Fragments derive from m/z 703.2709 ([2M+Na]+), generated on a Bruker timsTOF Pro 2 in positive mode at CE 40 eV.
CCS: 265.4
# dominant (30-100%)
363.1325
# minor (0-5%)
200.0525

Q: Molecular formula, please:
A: C19H20N2O4
Q: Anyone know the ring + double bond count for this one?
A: 11
